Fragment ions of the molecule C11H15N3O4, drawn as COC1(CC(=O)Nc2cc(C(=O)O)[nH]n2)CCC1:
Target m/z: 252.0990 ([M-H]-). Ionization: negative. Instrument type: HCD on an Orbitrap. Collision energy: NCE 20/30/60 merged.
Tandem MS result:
- 41.0141:22
- 65.0140:93 "C3HN2-"
- 82.0405:100 "C3H4N3-"
- 139.0508:47
- 167.0819:85
- 176.0823:23 "C9H10N3O-"
- 208.1084:35 "C10H14N3O2-"
- 252.0985:55 "C11H14N3O4-"
